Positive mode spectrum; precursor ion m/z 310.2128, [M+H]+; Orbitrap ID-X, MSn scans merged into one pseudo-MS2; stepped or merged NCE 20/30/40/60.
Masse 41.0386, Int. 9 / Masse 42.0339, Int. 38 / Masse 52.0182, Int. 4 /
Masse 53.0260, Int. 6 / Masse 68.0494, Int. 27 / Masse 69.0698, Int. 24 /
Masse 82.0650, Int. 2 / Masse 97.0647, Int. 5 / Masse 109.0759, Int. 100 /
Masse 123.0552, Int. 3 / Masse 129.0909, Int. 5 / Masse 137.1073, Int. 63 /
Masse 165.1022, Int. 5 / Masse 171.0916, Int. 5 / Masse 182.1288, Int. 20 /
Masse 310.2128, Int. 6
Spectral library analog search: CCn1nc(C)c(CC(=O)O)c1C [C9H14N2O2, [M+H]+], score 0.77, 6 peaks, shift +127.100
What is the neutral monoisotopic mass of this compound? 309.2052
What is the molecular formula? C16H27N3O3
Fragment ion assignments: 137.1073 C8H13N2+, 109.0759 C6H9N2+, 69.0698 C5H9+, 68.0494 C4H6N+, 42.0339 C2H4N+
Any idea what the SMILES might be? CCn1nc(C)c(CC(=O)NC(C)(C)CCC(=O)OC)c1C
